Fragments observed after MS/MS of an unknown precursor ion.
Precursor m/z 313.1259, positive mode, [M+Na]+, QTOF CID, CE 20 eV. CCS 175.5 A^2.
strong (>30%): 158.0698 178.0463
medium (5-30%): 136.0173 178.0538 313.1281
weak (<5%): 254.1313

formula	C14H18N4O3
smiles	O=C(NCCOC(=O)C1CC1)Nc1ccc(C2CC2)nn1
name	2-{[(6-cyclopropylpyridazin-3-yl)carbamoyl]amino}ethyl cyclopropanecarboxylate
